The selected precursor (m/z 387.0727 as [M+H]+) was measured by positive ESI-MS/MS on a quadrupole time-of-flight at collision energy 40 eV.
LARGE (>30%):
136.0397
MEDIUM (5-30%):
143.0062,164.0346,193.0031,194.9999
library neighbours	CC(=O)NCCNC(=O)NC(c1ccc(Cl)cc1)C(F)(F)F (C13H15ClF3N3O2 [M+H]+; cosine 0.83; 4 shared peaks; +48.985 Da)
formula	C17H14ClF3N2O3
smiles	CN(C(=O)c1ccc2c(n1)OCCO2)C(c1ccc(Cl)cc1)C(F)(F)F
name	N-[1-(4-chlorophenyl)-2,2,2-trifluoroethyl]-N-methyl-2H,3H-[1,4]dioxino[2,3-b]pyridine-6-carboxamide
